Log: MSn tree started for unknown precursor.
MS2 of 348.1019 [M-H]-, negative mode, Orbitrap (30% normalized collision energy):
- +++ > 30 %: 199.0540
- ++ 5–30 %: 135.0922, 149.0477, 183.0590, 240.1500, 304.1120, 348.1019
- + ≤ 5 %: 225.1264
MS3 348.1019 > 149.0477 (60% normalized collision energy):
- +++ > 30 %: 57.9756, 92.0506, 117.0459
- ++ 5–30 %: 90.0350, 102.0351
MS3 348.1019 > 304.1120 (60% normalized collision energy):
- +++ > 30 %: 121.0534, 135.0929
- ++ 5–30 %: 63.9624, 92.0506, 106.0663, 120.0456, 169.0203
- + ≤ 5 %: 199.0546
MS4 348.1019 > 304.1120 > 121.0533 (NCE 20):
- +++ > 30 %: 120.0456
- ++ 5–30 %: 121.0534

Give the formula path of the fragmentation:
C16H18N3O4S- -(C8H11N2O2S)-> C8H7NO2-
C16H18N3O4S- -(CO2)-> C15H18N3O2S- -(C8H11N2OS)-> C7H7NO-
formula: C16H19N3O4S
smiles: CN(c1ccc(C(=O)O)cc1)S(=O)(=O)c1c2c(nn1C)CCCC2
